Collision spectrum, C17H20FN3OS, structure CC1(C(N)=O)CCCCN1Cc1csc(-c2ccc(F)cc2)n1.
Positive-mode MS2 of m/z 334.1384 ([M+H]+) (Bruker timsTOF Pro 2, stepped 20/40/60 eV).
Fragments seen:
289.118 100 C16H18FN2S+
192.028 88 C10H7FNS+
334.139 50 C17H21FN3OS+
122.040 11
70.995 5
96.081 3 C6H10N+
Ion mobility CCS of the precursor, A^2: 177.5
